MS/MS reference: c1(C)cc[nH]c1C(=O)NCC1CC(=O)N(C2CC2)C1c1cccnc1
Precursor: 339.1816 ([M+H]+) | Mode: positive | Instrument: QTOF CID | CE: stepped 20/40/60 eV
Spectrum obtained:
(80.050, 9) [C5H6N+]
(82.066, 6) [C5H8N+]
(108.045, 100) [C6H6NO+]
(118.066, 10) [C8H8N+]
(203.119, 14) [C12H15N2O+]
(232.146, 67) [C13H18N3O+]
(258.125, 10) [C14H16N3O2+]
(339.182, 27) [C19H23N4O2+]
Ion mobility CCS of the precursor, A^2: 185.4
